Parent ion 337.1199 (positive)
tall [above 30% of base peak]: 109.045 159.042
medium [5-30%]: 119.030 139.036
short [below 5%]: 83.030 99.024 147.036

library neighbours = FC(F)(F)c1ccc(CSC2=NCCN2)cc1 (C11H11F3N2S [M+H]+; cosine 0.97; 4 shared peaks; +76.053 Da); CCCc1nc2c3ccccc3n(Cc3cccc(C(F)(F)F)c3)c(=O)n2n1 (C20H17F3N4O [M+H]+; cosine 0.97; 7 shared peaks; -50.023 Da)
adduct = [M+H]+
neutral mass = 336.1119
candidate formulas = C9H23ClFN4O4P (-1.0 ppm), C14H19F3N2O2S (+2.1 ppm), C10H21N6O3PS (-2.2 ppm), C10H18FN6O4P (+4.5 ppm); 79 CHNOPSFCl formulas within 10 ppm
formula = C14H19F3N2O2S
fragments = 159.042 C8H6F3+, 119.030 C8H4F+, 109.045 C7H6F+
smiles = c1(C(F)(F)F)cccc(CN2CCC(NS(C)(=O)=O)CC2)c1
instrument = Bruker timsTOF Pro 2
collision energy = 60 eV
ccs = 171.6
